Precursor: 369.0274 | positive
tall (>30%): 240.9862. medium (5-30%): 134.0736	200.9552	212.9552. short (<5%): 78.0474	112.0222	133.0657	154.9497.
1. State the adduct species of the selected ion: [M+H]+
2. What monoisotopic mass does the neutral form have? 368.0194
3. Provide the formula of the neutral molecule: C15H17BrN2O2S
4. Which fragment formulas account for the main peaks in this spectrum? 240.9862 C10H10BrO2+; 212.9552 C8H6BrO2+; 200.9552 C7H6BrO2+; 134.0736 C9H10O+; 112.0222 C5H6NS+
5. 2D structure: Cc1ncsc1CNCc1cc(Br)c2c(c1)OCCCO2
6. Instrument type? Bruker timsTOF Pro 2
7. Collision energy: 20/40/60 eV combined
8. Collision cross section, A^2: 181.7
